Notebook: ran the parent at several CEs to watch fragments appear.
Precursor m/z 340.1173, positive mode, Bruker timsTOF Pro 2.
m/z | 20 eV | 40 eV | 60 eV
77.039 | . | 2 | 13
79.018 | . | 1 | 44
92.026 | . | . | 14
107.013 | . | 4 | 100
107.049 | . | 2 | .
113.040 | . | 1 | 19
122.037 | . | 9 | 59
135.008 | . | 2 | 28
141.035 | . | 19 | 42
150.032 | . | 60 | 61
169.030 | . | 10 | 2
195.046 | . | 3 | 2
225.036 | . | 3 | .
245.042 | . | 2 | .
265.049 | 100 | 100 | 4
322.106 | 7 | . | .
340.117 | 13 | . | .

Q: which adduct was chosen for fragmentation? [M+H]+
Assigned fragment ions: 265.049 C11H9F4O3+; 150.032 C8H6O3+; 122.037 C7H6O2+; 77.039 C6H5+
Which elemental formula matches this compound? C14H17F4NO4
Write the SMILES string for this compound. COc1ccc(OCC(F)(F)C(F)F)c(C(=O)NCC(C)O)c1
